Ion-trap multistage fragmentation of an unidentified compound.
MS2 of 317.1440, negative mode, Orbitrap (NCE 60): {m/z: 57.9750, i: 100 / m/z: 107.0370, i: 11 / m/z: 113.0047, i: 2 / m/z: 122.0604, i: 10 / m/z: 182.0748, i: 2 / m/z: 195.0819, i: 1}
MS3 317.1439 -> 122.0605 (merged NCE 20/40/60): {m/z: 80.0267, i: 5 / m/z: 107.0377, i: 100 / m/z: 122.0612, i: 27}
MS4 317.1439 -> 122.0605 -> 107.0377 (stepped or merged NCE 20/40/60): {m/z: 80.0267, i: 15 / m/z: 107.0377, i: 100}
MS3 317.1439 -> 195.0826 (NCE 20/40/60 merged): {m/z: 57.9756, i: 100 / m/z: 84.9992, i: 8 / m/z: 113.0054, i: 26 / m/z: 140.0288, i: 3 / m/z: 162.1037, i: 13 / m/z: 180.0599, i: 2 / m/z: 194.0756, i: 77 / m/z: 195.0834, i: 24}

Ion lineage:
C16H21N4OS- -(C9H13N3S)-> C7H8NO- -(CH3)-> C6H5NO-
Adduct	[M-H]-
Formula	C16H22N4OS
Smiles	c1c(NCc2n[nH]c(=S)n2C2CCCCC2)cccc1OC
